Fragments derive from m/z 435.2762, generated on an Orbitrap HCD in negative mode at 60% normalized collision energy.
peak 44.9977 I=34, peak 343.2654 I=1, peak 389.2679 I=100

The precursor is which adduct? [M+HCOO]-
Candidate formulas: C17H38N6O2S (+0.8 ppm), C24H38O4 (+2.5 ppm), C12H33F3N10O (-2.8 ppm), C19H39ClN4O2 (+4.7 ppm); 11 CHNOPSFCl formulas within 5 ppm
Q: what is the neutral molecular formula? C24H38O4
Key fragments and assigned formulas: 389.2679 C24H37O4-, 44.9977 CHO2-
Which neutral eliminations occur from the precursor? CH2O2 (formic acid from the adduct) to 389.2679
Q: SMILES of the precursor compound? CC(CCC(=O)O)C1CCC2C3C(=O)CC4CC(O)CCC4(C)C3CCC12C
Name: 3a,7k-chenodeoxy-cholic-acid
